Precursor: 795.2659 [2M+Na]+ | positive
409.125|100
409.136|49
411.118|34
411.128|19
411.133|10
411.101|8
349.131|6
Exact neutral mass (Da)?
386.1397
Composition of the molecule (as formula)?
C21H23ClN2O3
MS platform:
Bruker timsTOF Pro 2
Energy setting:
20 eV
Collision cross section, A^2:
284.4
